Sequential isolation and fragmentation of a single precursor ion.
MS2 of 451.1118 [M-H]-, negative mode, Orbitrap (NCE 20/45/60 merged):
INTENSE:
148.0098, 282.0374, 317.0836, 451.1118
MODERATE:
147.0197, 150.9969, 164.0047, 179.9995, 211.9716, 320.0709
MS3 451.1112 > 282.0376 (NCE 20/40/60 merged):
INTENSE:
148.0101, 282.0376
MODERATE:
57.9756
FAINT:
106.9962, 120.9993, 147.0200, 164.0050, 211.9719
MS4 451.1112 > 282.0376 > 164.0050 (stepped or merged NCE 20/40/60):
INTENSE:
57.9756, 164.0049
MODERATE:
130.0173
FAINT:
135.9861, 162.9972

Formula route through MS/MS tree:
C19H23N4O5S2- -(C8H11NO3)-> C11H12N3O2S2-
FORMULA	C19H24N4O5S2
SMILES	COCCN1CC(C(=O)Nc2nc3ccc(S(=O)(=O)N4CCCC4)cc3s2)CC1=O
